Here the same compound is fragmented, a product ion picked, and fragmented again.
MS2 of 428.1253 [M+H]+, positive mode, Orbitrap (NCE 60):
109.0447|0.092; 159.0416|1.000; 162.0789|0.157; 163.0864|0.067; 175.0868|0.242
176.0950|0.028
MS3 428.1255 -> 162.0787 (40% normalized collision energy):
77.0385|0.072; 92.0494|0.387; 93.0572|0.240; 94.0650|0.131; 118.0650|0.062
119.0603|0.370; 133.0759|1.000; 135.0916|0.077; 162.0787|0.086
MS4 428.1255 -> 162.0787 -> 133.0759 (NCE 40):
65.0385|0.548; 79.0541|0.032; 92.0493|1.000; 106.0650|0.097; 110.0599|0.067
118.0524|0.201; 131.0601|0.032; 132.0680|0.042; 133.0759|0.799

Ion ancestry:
C19H21F3N3O3S+ -(C10H11F3NO2S)-> C9H10N2O+ -(CHO)-> C8H9N2+
- Empirical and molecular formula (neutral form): C19H20F3N3O3S
- Tentative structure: Cc1nn(CCNS(=O)(=O)Cc2ccc(C(F)(F)F)cc2)c(C)c1-c1ccco1
